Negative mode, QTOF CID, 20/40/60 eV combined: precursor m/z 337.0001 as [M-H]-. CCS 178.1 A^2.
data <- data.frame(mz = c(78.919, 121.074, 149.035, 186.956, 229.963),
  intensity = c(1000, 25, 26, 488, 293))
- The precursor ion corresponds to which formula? C14H11BrFN2O2-
- Calculated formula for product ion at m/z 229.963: C8H6BrFNO-
- What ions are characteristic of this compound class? 78.919 = bromide
- What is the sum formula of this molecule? C14H12BrFN2O2
- Index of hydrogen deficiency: 9
- Top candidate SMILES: c1c(F)ccc(Br)c1CC(=O)NCc1ccc(O)nc1
